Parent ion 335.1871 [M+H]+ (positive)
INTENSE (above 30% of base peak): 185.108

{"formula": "C20H22N4O", "fragments": "185.108 C12H13N2+", "smiles": "CNC(=O)c1ccccc1NCc1ccc(-n2nc(C)cc2C)cc1", "instrument": "Bruker timsTOF Pro 2", "collision_energy": "20 eV", "ccs": "173.2"}
